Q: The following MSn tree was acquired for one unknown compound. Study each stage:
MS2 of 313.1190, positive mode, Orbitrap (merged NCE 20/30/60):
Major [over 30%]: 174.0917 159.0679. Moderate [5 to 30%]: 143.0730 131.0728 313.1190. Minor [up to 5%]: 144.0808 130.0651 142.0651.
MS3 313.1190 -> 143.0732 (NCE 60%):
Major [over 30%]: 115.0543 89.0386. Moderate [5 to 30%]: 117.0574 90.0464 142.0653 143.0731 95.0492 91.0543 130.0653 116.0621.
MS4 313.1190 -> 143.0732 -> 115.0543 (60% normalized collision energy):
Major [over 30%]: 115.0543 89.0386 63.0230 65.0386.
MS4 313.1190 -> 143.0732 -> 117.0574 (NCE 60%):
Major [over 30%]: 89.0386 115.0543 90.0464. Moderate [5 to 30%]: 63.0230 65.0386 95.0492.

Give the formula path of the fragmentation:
C17H17N2O4+ -(C7H8NO4)-> C10H9N+ -(CH2N)-> C9H7+
C17H17N2O4+ -(C7H8NO4)-> C10H9N+ -(C2H2)-> C8H7N+
Precursor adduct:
[M+H]+
Suggest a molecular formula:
C17H16N2O4
So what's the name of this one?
Piromelatine
Please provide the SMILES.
c1(CCNC(=O)c2cc(=O)cco2)c[nH]c2ccc(OC)cc12
